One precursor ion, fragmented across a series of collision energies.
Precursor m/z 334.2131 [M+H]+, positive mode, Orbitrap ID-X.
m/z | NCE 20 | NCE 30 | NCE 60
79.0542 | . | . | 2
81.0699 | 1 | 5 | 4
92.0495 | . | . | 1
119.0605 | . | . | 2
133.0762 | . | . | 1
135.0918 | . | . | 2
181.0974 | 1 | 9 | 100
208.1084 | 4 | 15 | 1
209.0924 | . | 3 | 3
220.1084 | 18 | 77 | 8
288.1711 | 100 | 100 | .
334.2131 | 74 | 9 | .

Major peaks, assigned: 288.1711 C16H22N3O2+, 220.1084 C11H14N3O2+, 208.1084 C10H14N3O2+. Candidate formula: C18H27N3O3. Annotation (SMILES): CCOC1(C)CCN(C(=O)c2cc(N3CCOCC3)ccn2)CC1.
